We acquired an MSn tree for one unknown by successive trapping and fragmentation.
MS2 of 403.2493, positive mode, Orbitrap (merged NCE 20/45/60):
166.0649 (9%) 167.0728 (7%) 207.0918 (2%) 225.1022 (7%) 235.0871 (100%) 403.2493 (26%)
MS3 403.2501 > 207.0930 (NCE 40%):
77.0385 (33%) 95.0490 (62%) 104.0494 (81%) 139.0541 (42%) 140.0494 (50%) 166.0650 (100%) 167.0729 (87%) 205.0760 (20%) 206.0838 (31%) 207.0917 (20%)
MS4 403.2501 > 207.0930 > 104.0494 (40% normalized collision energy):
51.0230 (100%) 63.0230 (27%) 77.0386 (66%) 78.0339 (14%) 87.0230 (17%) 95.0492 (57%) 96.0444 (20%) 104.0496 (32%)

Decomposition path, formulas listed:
C25H31N4O+ -(C11H20N2O)-> C14H11N2+ -(C7H5N)-> C7H6N+
Ion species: [M+H]+. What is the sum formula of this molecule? C25H30N4O. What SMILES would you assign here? Cc1nc2cc(C(=O)N3CCCC(C4CCCNC4)C3)ccc2n1-c1ccccc1.
